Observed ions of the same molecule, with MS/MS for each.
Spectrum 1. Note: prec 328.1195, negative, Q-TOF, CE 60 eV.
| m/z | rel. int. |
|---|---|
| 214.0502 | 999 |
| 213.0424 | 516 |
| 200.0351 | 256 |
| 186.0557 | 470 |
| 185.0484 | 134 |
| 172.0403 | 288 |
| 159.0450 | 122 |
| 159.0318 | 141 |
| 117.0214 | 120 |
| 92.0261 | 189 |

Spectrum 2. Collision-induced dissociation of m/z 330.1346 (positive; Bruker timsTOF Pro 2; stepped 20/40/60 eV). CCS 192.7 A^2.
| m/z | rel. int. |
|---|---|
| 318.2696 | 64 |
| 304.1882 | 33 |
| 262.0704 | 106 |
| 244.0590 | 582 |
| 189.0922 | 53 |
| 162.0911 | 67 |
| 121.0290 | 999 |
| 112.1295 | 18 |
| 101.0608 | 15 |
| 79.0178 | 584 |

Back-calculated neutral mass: 329.1268 from 328.1195 as [M-H]-, 329.1273 from 330.1346 as [M+H]+.
1. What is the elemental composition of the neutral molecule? C18H19NO5
2. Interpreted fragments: from the [M+H]+ precursor, 262.0704 C13H12NO5+; 189.0922 C12H13O2+; 162.0911 C10H12NO+; 121.0290 C7H5O2+; 79.0178 C5H3O+
3. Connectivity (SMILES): O=C(NCc1ccc(C(=O)O)o1)c1cccc(OC2CCCC2)c1
4. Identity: 5-({[3-(cyclopentyloxy)phenyl]formamido}methyl)furan-2-carboxylic acid
